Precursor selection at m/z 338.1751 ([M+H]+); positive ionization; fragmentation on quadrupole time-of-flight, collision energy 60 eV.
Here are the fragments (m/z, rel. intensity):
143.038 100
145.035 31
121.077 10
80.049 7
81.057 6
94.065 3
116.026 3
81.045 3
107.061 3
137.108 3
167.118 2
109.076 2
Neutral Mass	337.1669
Formula	C16H24ClN5O
Smiles	CCn1nccc1C1OCCC1CNCc1nn(C)c(C)c1Cl
